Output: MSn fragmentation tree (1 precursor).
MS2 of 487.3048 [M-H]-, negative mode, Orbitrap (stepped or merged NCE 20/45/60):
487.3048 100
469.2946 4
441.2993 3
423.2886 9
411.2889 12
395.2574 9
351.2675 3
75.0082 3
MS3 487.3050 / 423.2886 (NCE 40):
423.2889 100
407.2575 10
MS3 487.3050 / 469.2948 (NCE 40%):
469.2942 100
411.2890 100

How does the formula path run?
C29H43O6-, minus CH4O3 gives C28H39O3-
C29H43O6-, minus H2O gives C29H41O5-
Formula: C29H44O6
Name: Polygalic acid
Smiles: CC1(C)CCC2(C(=O)O)CCC3=C(CCC4C3(C)CCC3C4(C)CC(O)C(O)C3(C)C(=O)O)C2C1
